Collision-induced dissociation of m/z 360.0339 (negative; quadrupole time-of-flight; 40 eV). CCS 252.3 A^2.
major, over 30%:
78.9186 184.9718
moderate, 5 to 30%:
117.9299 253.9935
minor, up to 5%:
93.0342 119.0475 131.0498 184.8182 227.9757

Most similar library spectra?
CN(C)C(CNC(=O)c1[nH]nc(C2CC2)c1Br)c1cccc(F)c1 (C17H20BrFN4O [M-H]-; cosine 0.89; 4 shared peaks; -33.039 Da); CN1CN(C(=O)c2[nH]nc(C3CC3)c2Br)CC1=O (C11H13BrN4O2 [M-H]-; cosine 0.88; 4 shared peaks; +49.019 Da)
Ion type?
[M-H]-
Which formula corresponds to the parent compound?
C16H16BrN3O2
Identify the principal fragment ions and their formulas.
253.9935 C9H9BrN3O-; 184.9718 C6H6BrN2-; 78.9186 Br-
Can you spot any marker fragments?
78.9186 = bromide
What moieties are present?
amide; benzene ring; pyrazole; aryl bromide
In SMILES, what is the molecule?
O=C(NCC1Cc2ccccc2O1)c1[nH]nc(C2CC2)c1Br
Name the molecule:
4-bromo-3-cyclopropyl-N-[(2,3-dihydro-1-benzofuran-2-yl)methyl]-1H-pyrazole-5-carboxamide
